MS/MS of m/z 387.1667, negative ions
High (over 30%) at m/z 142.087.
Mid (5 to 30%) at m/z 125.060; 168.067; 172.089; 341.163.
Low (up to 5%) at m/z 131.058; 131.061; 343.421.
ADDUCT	[M+HCOO]-
FORMULA	C18H22N4O3
RDBE	10
SMILES	Cc1nn(-c2ccccc2)cc1NC(=O)NC1CCC(C(=O)O)CC1
INSTRUMENT	Bruker timsTOF Pro 2
COLLISION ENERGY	40 eV
CCS	198.3
